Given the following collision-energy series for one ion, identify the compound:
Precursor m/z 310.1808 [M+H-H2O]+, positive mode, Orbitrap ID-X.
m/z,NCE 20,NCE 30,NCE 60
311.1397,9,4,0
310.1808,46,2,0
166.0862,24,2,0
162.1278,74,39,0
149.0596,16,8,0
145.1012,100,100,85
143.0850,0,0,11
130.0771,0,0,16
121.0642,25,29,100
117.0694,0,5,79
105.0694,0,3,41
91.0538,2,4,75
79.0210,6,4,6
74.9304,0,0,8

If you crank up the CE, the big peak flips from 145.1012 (C11H13+) to 121.0642 (C8H9O+).
fragments	166.0862 C9H12NO2+; 162.1278 C11H16N+; 149.0596 C9H9O2+; 145.1012 C11H13+; 143.0850 C11H11+; 130.0771 C10H10+; 121.0642 C8H9O+; 117.0694 C9H9+
formula	C20H25NO3
smiles	COc1cccc(CC(=O)NCC(C)(O)CCc2ccccc2)c1
